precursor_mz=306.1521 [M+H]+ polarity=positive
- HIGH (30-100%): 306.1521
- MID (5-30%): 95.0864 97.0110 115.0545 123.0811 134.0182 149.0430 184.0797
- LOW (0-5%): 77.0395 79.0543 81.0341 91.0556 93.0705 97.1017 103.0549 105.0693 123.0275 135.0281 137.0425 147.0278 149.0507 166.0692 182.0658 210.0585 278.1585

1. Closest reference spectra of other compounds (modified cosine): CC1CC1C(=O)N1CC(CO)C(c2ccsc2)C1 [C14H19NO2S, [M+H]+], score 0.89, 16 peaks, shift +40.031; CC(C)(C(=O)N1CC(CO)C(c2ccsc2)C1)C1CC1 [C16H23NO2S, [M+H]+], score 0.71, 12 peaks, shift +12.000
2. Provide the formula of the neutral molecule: C17H23NO2S
3. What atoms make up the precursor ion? C17H24NO2S+
4. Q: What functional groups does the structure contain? amide, alcohol, pyrrolidine, thiophene
5. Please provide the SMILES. O=C(C1C2CCCCC21)N1CC(CO)C(c2ccsc2)C1
6. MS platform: Bruker timsTOF Pro 2
7. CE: 20/40/60 eV combined
8. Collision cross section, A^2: 268.7
